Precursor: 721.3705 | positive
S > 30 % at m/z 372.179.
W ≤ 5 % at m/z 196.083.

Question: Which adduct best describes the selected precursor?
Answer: [2M+Na]+
Question: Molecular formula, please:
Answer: C20H23N5O
Question: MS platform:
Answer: Bruker timsTOF Pro 2
Question: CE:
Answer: stepped 20/40/60 eV
Question: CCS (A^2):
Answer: 269.7
